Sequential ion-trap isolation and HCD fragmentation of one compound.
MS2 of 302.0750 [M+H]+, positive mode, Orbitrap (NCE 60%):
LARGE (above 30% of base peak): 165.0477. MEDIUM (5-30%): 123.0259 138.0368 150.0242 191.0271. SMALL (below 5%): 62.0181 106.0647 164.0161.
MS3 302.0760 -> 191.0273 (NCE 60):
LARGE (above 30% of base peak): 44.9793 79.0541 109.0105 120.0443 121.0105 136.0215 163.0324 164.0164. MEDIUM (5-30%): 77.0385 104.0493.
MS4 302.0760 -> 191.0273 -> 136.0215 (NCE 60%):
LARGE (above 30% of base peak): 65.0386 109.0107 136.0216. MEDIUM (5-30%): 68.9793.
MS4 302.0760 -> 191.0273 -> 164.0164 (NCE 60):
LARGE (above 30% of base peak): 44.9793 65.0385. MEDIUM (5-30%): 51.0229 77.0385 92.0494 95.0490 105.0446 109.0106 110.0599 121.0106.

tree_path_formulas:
C15H13FN3OS+ -(C6H6FN)-> C9H7N2OS+ -(C2HNO)-> C7H6NS+
C15H13FN3OS+ -(C6H6FN)-> C9H7N2OS+ -(CHN)-> C8H6NOS+
What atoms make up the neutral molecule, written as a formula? C15H12FN3OS
SMILES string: Cc1ccc2nc(NC(=O)Nc3ccc(F)cc3)sc2c1
